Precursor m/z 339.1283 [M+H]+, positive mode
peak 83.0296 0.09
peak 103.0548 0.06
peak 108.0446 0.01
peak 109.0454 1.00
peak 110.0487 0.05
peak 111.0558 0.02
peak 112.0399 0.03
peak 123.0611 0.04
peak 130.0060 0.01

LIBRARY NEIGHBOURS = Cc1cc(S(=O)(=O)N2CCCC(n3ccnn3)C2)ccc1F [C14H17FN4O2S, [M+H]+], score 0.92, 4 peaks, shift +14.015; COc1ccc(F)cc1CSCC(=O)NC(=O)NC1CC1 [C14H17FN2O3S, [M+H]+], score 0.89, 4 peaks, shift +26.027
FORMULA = C17H20ClFN2O2
SMILES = Cc1noc(Cl)c1CCC(=O)NCC(C)(C)c1ccc(F)cc1
NAME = 3-(5-chloro-3-methyl-1,2-oxazol-4-yl)-N-[2-(4-fluorophenyl)-2-methylpropyl]propanamide
INSTRUMENT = Bruker timsTOF Pro 2
COLLISION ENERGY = 60 eV
CCS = 166.7
